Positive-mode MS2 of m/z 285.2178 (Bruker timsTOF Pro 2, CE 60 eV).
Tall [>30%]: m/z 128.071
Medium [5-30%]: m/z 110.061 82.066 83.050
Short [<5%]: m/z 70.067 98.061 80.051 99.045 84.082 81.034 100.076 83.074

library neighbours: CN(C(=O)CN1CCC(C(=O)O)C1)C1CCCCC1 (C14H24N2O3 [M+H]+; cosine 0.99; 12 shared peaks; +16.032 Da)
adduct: [M+H]+
formula: C15H28N2O3
rdbe: 3
smiles: CC(C)CN(CC(C)C)C(=O)CN1CCC(C(=O)O)C1
name: 1-{[bis(2-methylpropyl)carbamoyl]methyl}pyrrolidine-3-carboxylic acid
